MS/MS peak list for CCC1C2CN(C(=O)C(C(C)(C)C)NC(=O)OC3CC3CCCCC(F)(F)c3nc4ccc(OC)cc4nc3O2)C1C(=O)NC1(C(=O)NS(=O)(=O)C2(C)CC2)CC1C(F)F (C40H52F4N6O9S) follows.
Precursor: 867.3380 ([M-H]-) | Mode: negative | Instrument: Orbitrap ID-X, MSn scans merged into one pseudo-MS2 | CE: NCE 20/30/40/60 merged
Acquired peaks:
[337.1356, 20] | [317.1295, 3] | [211.0505, 2] | [134.0275, 77] | [119.0166, 2] | [79.9808, 100] | [78.9731, 34] | [63.9622, 49] | [61.9703, 55]
